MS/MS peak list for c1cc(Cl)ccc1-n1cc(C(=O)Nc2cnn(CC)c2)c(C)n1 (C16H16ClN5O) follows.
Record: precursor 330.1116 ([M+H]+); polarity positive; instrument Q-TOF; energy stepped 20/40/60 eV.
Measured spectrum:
Major (>30%) at m/z 219.0332	330.1122.
Moderate (5-30%) at m/z 122.9999	150.0112	193.0534.
Minor (<5%) at m/z 110.9999	128.0598	138.0113	155.0613	156.0683	164.0272	176.0141	191.0377.
